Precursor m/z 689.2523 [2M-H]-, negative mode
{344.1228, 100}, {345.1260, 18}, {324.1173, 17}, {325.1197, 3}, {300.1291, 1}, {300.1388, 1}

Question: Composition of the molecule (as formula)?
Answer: C15H18F3N3O3
Question: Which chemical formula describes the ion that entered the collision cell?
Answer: C30H35F6N6O6-
Question: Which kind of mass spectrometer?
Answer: Bruker timsTOF Pro 2
Question: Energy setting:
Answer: 40 eV
Question: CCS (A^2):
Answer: 243.5
